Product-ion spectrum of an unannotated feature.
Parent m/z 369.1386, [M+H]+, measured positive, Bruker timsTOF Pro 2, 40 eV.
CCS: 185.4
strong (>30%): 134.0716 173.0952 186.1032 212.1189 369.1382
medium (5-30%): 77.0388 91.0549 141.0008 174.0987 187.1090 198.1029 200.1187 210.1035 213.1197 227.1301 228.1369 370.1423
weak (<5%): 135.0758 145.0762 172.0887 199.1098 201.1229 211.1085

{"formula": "C19H20N4O2S", "smiles": "O=S(=O)(NC1CCc2nnc(Cc3ccccc3)n2C1)c1ccccc1"}
